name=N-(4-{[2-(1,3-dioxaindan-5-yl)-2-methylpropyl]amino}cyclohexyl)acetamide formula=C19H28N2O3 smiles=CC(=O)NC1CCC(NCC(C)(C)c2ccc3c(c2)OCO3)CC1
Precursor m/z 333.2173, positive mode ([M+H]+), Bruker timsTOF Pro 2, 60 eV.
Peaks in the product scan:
m/z:135.0451, int:100
m/z:91.0550, int:42
m/z:119.0865, int:18
m/z:81.0701, int:18
m/z:77.0390, int:18
m/z:79.0548, int:15
m/z:147.0816, int:10
m/z:98.0973, int:8
Collision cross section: 180.7
